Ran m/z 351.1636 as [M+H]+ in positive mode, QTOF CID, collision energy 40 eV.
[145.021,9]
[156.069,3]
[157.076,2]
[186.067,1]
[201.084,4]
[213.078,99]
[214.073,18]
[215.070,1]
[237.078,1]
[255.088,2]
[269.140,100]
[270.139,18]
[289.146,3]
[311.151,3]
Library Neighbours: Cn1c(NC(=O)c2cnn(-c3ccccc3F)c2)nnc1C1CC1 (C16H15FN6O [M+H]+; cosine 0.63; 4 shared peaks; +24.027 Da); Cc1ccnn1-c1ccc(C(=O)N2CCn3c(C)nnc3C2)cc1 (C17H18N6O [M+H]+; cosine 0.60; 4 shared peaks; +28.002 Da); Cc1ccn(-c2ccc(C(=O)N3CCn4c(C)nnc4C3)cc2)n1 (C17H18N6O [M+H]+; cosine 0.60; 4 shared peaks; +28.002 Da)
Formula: C17H20F2N4O2
Fragments: 311.151 C17H19N4O2+, 289.146 C15H18FN4O+, 213.078 C11H9N4O+, 201.084 C9H11F2N2O+, 145.021 C5H3F2N2O+
Smiles: CC(=O)Nc1cccc(NC(=O)c2nn(CC(C)C)cc2C(F)F)c1
Name: 4-(difluoromethyl)-N-(3-acetamidophenyl)-1-(2-methylpropyl)-1H-pyrazole-3-carboxamide
